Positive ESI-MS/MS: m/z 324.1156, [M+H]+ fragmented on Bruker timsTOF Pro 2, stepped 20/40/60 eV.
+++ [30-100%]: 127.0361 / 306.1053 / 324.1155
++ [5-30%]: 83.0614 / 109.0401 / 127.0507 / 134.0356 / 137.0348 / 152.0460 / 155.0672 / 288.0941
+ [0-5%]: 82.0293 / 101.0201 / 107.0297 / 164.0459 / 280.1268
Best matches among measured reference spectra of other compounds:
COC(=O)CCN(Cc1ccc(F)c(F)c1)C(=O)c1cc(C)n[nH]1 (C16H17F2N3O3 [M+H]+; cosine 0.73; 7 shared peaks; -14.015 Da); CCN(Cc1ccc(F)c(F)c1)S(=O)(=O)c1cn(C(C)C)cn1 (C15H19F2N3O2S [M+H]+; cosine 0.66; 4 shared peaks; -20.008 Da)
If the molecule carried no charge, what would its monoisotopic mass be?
323.1081
Which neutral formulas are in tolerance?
C15H15F2N3O3 (+0.5 ppm), C20H18ClNO (+2.0 ppm), C10H18F5N3OS (-2.3 ppm), C11H19F5NO2P (+3.0 ppm), C11H11F2N9O (+8.9 ppm); 56 CHNOPSFCl formulas within 10 ppm
Best-fit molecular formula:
C15H15F2N3O3
Interpreted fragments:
306.1053 C15H14F2N3O2+; 155.0672 C9H9F2+; 152.0460 C6H6N3O2+; 137.0348 C6H5N2O2+; 127.0507 C5H7N2O2+; 127.0361 C7H5F2+; 109.0401 C5H5N2O+; 83.0614 C4H7N2+
Which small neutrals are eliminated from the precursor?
H2O (water) to 306.1053
Can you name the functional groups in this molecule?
carboxylic acid; amide; benzene ring; pyrazole; aryl fluoride
SMILES:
CC(CNC(=O)c1c(C(=O)O)cnn1C)c1cc(F)cc(F)c1
